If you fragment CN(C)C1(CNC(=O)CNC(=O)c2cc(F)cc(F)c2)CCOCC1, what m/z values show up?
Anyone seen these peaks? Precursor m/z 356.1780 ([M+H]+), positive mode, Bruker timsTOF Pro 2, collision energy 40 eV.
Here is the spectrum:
79.055 5
84.081 6
96.081 8
97.065 41
114.092 20
141.016 100
170.042 29
198.037 8
